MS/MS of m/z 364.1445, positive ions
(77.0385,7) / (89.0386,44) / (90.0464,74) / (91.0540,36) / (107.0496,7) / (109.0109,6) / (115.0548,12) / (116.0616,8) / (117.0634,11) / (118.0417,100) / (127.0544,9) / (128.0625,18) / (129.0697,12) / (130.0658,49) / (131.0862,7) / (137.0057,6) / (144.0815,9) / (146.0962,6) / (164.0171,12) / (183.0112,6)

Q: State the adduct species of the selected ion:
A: [M+H]+
Q: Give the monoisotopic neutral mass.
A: 363.1365
Q: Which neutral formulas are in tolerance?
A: C13H28ClFNO5P (-1.5 ppm), C16H21N5O3S (+2.0 ppm), C15H23ClF5NO (-4.4 ppm); 85 CHNOPSFCl formulas within 10 ppm
Q: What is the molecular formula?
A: C16H21N5O3S
Q: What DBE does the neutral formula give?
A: 9
Q: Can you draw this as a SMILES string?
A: Cc1ccc(S(=O)(=O)NC2CC2)cc1C(=O)N(C)Cc1nncn1C
Q: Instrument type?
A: Bruker timsTOF Pro 2
Q: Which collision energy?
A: 60 eV
Q: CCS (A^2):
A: 181.5
